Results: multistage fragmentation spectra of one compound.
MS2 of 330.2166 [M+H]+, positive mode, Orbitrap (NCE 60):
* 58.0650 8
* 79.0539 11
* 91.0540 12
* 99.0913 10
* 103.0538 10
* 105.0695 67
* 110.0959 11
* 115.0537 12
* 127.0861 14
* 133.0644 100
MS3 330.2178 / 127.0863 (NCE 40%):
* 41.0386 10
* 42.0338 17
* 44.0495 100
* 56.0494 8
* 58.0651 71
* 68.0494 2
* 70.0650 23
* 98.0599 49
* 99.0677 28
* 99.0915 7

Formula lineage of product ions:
C19H28N3O2+, minus C13H17NO gives C6H11N2O+
Formula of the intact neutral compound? C19H27N3O2. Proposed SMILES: C1(NC(=O)c2ccccc2CC)CCN(C2CCN(C)C2=O)CC1.
